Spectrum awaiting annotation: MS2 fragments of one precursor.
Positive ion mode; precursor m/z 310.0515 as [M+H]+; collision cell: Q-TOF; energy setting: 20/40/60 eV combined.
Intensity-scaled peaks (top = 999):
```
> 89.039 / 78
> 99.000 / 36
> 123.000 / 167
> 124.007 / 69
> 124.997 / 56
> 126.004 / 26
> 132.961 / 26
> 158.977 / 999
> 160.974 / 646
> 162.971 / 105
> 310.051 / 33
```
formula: C14H13Cl2N3O
smiles: c1(Cl)cccc(CN(C)C(=O)c2cnc(C)cn2)c1Cl
